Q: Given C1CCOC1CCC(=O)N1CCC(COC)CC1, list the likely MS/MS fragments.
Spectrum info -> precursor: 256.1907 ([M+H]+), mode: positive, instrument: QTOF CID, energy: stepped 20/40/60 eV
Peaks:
79.055 (5)
81.071 (7)
85.029 (5)
98.097 (26)
109.065 (2)
127.076 (25)
130.123 (35)
156.102 (2)
238.181 (3)
256.191 (100)
Ion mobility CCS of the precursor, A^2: 160.4
